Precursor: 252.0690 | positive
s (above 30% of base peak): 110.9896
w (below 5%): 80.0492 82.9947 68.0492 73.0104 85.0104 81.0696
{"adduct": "[M+H]+", "formula": "C12H13NO3S", "precursor_ion": "C12H14NO3S+", "fragments": "110.9896 C5H3OS+, 82.9947 C4H3S+, 80.0492 C5H6N+", "smiles": "s1ccc(C(=O)N2C3CCC2C(C(=O)O)C3)c1", "instrument": "Orbitrap ID-X", "collision_energy": "60% (normalized)"}
